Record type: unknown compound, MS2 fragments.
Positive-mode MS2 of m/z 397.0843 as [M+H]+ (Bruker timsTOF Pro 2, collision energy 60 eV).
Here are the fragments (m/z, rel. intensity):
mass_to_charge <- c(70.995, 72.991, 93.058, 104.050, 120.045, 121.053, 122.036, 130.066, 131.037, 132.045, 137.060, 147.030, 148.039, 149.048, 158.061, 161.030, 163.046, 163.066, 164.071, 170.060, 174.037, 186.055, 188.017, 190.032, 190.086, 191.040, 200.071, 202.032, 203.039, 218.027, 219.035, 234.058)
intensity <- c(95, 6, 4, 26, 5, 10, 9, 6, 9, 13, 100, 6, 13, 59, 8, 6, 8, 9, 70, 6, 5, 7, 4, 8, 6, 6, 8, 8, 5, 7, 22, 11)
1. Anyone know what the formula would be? C18H15F3N2O3S
2. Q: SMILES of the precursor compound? COc1cccc(-c2nc(Cn3cccc(C(F)(F)F)c3=O)cs2)c1OC
